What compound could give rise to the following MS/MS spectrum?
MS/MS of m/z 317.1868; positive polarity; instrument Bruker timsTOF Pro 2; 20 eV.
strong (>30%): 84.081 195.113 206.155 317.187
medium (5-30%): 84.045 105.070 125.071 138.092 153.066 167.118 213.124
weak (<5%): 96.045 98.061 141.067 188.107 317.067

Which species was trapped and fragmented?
[M+H]+
Chemical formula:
C18H24N2O3
Which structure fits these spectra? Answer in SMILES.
O=C1CCC(C(=O)N2CCC(OCCc3ccccc3)CC2)N1
